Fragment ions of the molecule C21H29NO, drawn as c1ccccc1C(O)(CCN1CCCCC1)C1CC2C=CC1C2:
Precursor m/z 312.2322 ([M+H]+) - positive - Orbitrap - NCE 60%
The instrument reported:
55.0543=37, 70.0652=69, 98.0967=1000
